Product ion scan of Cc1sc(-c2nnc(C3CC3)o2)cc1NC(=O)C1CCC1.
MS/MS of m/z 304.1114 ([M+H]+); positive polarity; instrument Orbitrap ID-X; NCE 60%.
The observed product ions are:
strong (>30%): 55.0540 [C4H7+] 69.0332 [C4H5O+]
medium (5-30%): 41.0384 [C3H5+] 112.0213 [C5H6NS+] 154.0432 [C6H8N3S+]
weak (<5%): 62.0182 177.0482 [C9H9N2S+] 222.0704 [C10H12N3OS+]
